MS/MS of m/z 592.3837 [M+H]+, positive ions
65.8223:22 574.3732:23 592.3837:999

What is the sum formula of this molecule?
C33H53NO8
Formula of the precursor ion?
C33H54NO8+
What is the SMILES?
CC1CCC2N(C1)CC1C3CC4C(CC(=O)C5CC(OC6OC(CO)C(O)C(O)C6O)CCC54C)C3CCC1C2(C)O
Molecule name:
Imperialine 3-beta-D-glucoside
Which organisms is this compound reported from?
Fritillaria eduardii
Instrument:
Orbitrap ID-X
Energy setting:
20% (normalized)
